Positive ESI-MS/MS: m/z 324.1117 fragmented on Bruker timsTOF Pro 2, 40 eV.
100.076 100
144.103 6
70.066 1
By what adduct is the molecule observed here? [M+H]+
neutral_monoisotopic_mass: 323.1037
Formula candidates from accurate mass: C15H18ClN3O3 (+2.3 ppm), C12H22Cl2F3NO (+4.2 ppm), C13H17ClF3N3O (+9.9 ppm); 56 CHNOPSFCl formulas within 10 ppm
Based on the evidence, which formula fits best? C15H18ClN3O3
What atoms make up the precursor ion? C15H19ClN3O3+
Structure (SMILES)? C(O)CC1COCCN1Cc1nc(-c2ccc(Cl)cc2)no1
